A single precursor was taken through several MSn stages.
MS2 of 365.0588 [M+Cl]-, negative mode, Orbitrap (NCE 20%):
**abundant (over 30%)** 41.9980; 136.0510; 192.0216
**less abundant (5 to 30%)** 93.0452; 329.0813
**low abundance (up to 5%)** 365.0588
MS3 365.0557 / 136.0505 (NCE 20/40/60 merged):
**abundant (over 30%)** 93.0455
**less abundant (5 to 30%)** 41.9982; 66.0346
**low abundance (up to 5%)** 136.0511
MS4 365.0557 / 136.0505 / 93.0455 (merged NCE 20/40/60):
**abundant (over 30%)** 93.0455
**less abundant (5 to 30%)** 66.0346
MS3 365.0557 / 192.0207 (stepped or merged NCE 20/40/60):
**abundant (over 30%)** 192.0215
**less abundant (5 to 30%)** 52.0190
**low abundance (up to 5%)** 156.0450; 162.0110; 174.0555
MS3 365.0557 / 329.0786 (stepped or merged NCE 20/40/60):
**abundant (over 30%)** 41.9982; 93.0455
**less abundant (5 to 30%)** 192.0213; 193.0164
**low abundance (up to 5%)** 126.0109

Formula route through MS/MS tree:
C16H15Cl2N4O2-, minus ClH gives C16H14ClN4O2-
Question: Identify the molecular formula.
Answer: C16H15ClN4O2
Question: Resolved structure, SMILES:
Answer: O=C(Nc1cccnc1)NC1CC(=O)N(c2ccc(Cl)cc2)C1
